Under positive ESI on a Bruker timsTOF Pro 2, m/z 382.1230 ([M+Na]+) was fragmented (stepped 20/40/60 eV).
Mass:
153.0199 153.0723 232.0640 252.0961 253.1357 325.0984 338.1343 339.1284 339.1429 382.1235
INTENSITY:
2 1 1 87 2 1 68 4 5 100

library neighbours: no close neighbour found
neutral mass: 359.1344
formula: C17H20F3NO4
smiles: COC(C)(C(=O)O)C(=O)NC1CCCC1c1ccccc1C(F)(F)F
name: 2-methoxy-2-methyl-2-({2-[2-(trifluoromethyl)phenyl]cyclopentyl}carbamoyl)acetic acid
